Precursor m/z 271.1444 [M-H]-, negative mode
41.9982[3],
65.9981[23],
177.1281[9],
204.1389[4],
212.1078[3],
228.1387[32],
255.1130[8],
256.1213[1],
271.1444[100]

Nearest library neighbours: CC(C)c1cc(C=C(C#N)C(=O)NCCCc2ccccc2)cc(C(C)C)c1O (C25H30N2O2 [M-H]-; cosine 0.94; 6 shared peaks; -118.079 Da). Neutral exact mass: 272.1525. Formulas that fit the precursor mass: C13H24ClF3 (-0.7 ppm), C11H20F4N2O (+1.8 ppm), C16H20N2O2 (-2.9 ppm), C7H22FN6O2P (-3.4 ppm), C8H22ClFN6O (-4.0 ppm); 7 CHNOPSFCl formulas within 5 ppm. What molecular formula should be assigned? C16H20N2O2. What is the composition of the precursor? C16H19N2O2-. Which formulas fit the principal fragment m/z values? 228.1387 C15H18NO-; 177.1281 C12H17O-; 65.9981 C3NO-. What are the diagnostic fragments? 41.9982 = cyanate. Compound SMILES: CC(C)c1cc(C=C(C#N)C(N)=O)cc(C(C)C)c1O. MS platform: Orbitrap ID-X. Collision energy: merged NCE 20/45/60.
